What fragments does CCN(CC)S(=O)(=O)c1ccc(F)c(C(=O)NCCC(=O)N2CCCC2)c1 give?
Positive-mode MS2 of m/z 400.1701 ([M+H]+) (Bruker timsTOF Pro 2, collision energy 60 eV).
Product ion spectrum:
m/z: 72.0807; int: 323 | m/z: 83.0291; int: 62 | m/z: 95.0291; int: 125 | m/z: 98.0601; int: 114 | m/z: 111.0244; int: 81 | m/z: 122.0166; int: 73 | m/z: 123.0244; int: 999 | m/z: 126.0915; int: 348 | m/z: 138.0115; int: 117 | m/z: 139.0193; int: 336 | m/z: 186.9866; int: 350 | m/z: 258.0595; int: 95
CCS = 202.3
